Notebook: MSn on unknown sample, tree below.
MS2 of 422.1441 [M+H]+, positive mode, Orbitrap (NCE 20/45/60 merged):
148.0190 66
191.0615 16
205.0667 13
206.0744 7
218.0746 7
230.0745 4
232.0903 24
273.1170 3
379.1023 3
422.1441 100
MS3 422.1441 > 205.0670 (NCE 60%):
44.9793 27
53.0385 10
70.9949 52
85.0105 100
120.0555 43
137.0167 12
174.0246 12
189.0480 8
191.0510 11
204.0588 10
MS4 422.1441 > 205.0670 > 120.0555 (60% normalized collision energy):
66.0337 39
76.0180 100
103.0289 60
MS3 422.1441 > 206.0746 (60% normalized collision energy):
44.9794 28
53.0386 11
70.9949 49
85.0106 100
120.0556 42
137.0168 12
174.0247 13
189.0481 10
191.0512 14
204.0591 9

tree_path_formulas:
C22H21FN5OS+ -(C12H10FN2O)-> C10H11N3S+
C22H21FN5OS+ -(C12H9FN2O)-> C10H12N3S+
Q: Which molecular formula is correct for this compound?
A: C22H20FN5OS
Q: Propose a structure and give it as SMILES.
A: CCc1csc(-c2ccc(N3CCN(C(=O)c4ccc(C#N)cc4F)CC3)nc2)n1
Q: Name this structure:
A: 4-({4-[5-(4-ETHYL-1,3-THIAZOL-2-YL)-2-PYRIDYL]PIPERAZINO}CARBONYL)-3-FLUOROBENZONITRILE
